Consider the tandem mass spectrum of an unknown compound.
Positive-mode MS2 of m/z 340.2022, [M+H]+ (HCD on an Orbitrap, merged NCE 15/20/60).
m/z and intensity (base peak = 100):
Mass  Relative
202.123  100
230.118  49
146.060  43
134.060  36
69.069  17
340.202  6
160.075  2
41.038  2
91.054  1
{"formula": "C20H25N3O2", "smiles": "CCC(C)C(C(=O)NCCn1cccc1)N1Cc2ccccc2C1=O"}
